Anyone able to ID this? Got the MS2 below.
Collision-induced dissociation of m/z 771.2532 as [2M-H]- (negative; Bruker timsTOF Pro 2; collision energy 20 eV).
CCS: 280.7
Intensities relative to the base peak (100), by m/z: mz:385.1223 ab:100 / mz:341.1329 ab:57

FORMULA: C20H22N2O4S
SMILES: O=C(O)c1ccc(C(=O)NC2CCN(C(=O)CCc3ccccc3)CC2)s1
